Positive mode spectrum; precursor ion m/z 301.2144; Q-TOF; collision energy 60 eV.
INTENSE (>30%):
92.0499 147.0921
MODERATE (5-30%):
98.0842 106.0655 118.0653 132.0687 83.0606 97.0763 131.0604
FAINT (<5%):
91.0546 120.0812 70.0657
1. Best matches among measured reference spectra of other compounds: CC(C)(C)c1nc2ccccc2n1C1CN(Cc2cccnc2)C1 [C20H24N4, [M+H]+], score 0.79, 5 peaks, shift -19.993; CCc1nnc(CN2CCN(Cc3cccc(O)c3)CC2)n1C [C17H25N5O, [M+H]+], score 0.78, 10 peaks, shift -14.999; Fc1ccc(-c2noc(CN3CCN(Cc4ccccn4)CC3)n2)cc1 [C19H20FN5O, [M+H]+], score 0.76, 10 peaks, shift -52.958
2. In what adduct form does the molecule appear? [M+H]+
3. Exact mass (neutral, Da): 300.2062
4. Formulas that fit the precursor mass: C13H25FN6O (-0.9 ppm), C16H24N6 (+2.9 ppm), C20H28O2 (-6.0 ppm); 10 CHNOPSFCl formulas within 10 ppm
5. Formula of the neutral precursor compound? C16H24N6
6. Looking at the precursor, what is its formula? C16H25N6+
7. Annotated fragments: 147.0921 C9H11N2+; 132.0687 C8H8N2+; 118.0653 C8H8N+; 106.0655 C7H8N+; 98.0842 C5H10N2+; 97.0763 C5H9N2+; 92.0499 C6H6N+; 83.0606 C4H7N2+
8. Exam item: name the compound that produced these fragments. 1-[(4-ethyl-5-methyl-4H-1,2,4-triazol-3-yl)methyl]-4-[(pyridin-4-yl)methyl]piperazine
9. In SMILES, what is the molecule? CCn1c(C)nnc1CN1CCN(Cc2ccncc2)CC1
